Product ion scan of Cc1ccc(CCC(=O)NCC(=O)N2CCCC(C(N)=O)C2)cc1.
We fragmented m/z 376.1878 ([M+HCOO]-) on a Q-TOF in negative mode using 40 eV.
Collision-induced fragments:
```
(73.042,7),
(98.061,33),
(145.065,2),
(202.086,4),
(219.115,100)
```
